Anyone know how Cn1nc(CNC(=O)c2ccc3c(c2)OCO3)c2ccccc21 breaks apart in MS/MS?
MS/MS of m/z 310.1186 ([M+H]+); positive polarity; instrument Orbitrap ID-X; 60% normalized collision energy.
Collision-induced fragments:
strong (>30%): 145.077 [C9H9N2+]
medium (5-30%): 91.054 [C7H7+] 118.065 [C8H8N+] 149.024 [C8H5O3+]
weak (<5%): 65.039 [C5H5+]
